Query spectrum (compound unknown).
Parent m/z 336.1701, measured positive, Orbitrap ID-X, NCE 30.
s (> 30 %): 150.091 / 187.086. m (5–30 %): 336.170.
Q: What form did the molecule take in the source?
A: [M+H]+
Q: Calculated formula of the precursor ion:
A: C20H22N3O2+
Q: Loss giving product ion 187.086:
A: C9H11NO
Q: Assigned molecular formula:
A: C20H21N3O2
Q: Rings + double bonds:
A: 12
Q: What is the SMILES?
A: c1(C2CC(=O)N(c3ccc(OCC)cc3)C2)nc2ccc(C)cc2[nH]1
